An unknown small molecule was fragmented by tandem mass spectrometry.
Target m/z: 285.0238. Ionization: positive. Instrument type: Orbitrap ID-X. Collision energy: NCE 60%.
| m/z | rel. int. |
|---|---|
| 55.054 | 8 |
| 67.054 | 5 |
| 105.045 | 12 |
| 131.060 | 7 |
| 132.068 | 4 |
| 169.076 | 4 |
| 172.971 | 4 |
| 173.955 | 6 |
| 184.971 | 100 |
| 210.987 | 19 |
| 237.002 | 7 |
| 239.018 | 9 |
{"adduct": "[M+H]+", "formula": "C11H13BrN2O2", "smiles": "O=C(O)C1CCN(c2cccc(Br)n2)CC1"}
